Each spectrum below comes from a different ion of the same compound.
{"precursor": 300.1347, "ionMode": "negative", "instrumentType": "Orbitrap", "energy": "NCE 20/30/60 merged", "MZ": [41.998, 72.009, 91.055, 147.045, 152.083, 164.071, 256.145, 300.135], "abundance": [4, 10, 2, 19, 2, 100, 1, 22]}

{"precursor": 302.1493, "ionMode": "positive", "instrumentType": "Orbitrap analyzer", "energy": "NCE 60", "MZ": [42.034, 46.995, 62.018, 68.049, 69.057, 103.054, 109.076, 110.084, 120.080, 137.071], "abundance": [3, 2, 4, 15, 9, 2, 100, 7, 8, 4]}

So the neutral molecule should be 301.1420 from 300.1347 as [M-H]-; 301.1420 from 302.1493 as [M+H]+.
1. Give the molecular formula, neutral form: C16H19N3O3
2. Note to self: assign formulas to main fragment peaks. from the [M+H]+ precursor, 137.071 C7H9N2O+; 120.080 C8H10N+; 110.084 C6H10N2+; 109.076 C6H9N2+
3. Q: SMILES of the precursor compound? Cc1n[nH]c(C)c1CC(=O)NC(Cc1ccccc1)C(=O)O
